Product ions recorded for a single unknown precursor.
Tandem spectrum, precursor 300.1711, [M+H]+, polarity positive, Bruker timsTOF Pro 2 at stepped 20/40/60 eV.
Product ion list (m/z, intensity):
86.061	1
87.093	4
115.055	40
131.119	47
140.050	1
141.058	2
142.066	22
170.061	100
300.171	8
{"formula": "C17H21N3O2", "rdbe": "9", "smiles": "C1(N(C)C)CN(C(=O)c2c[nH]cc2-c2ccccc2)CC1O", "name": "(3S,4S)-4-(dimethylamino)-1-(4-phenyl-1H-pyrrole-3-carbonyl)pyrrolidin-3-ol"}
